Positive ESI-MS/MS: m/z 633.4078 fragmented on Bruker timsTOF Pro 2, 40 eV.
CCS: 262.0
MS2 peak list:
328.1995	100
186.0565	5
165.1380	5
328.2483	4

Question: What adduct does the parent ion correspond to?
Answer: [2M+Na]+
Question: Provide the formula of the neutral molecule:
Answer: C17H27N3O2
Question: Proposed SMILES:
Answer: CCOc1cccc(CC(=O)NCCN2CCCC2(C)C)n1
